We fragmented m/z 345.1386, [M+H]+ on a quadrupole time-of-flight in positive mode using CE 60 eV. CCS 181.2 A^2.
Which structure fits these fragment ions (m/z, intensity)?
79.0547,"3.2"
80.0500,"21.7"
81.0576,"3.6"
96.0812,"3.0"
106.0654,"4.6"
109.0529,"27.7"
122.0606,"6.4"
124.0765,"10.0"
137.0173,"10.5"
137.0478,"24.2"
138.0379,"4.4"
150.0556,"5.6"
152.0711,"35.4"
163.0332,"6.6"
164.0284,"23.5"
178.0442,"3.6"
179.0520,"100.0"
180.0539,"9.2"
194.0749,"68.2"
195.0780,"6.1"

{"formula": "C17H20N4O2S", "rdbe": "10", "groups": "methoxy; aniline nitrogen; pyridine; thiophene; pyrimidine", "smiles": "CCc1cc2c(N(C)Cc3c[nH]c(C)c(OC)c3=O)ncnc2s1"}
